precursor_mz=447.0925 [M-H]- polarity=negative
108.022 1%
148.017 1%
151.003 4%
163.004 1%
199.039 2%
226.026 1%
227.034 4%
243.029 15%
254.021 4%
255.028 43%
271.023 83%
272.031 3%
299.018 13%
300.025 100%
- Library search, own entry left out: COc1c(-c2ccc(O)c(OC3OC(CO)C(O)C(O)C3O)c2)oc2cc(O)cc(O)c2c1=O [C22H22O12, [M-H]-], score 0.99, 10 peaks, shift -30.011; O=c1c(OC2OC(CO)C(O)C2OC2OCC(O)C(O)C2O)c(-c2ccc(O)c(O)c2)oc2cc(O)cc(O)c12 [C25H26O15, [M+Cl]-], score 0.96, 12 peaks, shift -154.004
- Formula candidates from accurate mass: C15H21FN6O5S2 (-0.2 ppm), C9H19F6N8O2PS (+1.0 ppm), C21H20O11 (-1.8 ppm), C10H21F4N4O9P (+3.5 ppm); 176 CHNOPSFCl formulas within 5 ppm
- What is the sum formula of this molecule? C21H20O11
- m/z 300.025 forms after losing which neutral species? C6H11O4
- What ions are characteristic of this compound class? 151.003 = flavonoid A-ring RDA ion (1,3A-)
- Rings/DBs: 12
- Which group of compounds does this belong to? Phenylpropanoids and polyketides > Flavonoids > Flavonoid glycosides
- State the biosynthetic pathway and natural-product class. Shikimates and Phenylpropanoids; Flavonoids; Flavonols
- Predicted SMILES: COc1c(-c2ccc(O)c(OC3OCC(O)C(O)C3O)c2)oc2cc(O)cc(O)c2c1=O
- Record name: Quercetin 3-methyl ether 3'-xyloside
- Instrument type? Orbitrap ID-X
- Energy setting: NCE 60
